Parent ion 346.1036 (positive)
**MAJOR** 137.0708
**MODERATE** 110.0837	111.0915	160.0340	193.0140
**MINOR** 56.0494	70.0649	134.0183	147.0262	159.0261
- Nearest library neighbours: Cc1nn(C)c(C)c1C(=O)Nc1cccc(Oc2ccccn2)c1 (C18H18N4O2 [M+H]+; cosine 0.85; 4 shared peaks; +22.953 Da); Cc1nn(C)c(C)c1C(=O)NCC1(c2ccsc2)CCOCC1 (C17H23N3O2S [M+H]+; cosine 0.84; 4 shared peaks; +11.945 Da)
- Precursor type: [M+H]+
- Elemental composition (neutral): C17H19N3OS2
- Elemental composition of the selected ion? C17H20N3OS2+
- Major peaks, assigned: 193.0140 C10H9S2+, 137.0708 C7H9N2O+, 111.0915 C6H11N2+, 110.0837 C6H10N2+, 56.0494 C3H6N+
- Which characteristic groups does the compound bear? amide, thiophene, pyrazole
- 2D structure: C(Cc1ccc(-c2cccs2)s1)NC(=O)c1c(C)nn(C)c1C
- Which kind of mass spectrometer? Orbitrap ID-X
- Energy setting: NCE 60%
